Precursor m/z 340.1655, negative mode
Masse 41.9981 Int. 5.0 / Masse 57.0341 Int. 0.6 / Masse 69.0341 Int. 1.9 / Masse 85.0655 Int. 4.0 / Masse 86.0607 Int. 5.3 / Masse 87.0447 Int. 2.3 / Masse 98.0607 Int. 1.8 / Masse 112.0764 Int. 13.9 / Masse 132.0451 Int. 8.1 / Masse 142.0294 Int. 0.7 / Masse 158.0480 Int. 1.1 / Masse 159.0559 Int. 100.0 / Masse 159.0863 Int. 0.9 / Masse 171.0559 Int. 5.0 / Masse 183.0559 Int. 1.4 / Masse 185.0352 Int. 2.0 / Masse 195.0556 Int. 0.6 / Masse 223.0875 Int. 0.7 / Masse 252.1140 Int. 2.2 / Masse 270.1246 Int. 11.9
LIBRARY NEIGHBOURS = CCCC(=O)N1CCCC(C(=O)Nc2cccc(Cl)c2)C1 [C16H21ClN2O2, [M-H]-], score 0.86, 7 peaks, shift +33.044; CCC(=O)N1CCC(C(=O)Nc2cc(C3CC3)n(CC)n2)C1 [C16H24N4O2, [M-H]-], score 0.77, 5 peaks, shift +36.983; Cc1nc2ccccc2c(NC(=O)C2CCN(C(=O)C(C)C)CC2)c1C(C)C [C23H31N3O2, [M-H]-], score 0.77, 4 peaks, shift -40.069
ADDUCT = [M-H]-
FORMULA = C19H23N3O3
FRAGMENTS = 270.1246 C15H16N3O2-, 171.0559 C10H7N2O-, 159.0559 C9H7N2O-, 132.0451 C8H6NO-, 112.0764 C6H10NO-, 86.0607 C4H8NO-, 85.0655 C5H9O-, 41.9981 CNO-
SMILES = CCCC(=O)N1CCCC(C(=O)Nc2cccc3c(=O)[nH]ccc23)C1
INSTRUMENT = Orbitrap ID-X
COLLISION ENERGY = 60% (normalized)
